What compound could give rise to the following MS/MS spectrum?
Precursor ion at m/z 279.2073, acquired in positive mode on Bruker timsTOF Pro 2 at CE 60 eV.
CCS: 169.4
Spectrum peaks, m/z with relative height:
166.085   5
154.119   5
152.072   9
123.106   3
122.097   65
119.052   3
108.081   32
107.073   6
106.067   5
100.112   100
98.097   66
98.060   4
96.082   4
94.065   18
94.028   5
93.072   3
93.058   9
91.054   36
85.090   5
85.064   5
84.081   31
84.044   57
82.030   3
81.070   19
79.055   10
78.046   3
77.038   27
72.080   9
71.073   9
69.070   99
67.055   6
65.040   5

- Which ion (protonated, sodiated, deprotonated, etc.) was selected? [M+H]+
- Formula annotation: C16H26N2O2
- Inferred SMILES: C=C(C)CN(CC)C(=O)C1CC(=O)N(C2CCCC2)C1
- Putative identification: 1-cyclopentyl-N-ethyl-N-(2-methylprop-2-en-1-yl)-5-oxopyrrolidine-3-carboxamide
